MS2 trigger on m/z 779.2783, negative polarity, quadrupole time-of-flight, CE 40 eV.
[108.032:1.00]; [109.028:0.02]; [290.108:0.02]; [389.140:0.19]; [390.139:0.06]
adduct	[2M-H]-
formula	C20H18N6O3
precursor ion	C40H35N12O6-
fragments	108.032 C3H2N5-
smiles	Cc1cccc(Oc2cccc(NC(=O)CCc3nc(-c4nnc[nH]4)no3)c2)c1
